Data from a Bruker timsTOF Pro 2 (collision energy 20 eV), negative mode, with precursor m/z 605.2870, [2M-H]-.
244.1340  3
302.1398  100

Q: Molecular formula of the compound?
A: C17H21NO4
Q: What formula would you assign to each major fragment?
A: 302.1398 C17H20NO4-
Q: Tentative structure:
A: c1(OCC(=O)O)ccc(NC(=O)C2CCC=CCC2)c(C)c1
